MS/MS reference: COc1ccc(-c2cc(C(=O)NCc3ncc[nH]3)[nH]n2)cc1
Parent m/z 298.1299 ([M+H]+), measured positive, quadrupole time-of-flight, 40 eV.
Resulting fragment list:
81.045 (15), 146.061 (26), 173.072 (4), 201.066 (100)
CCS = 177.2
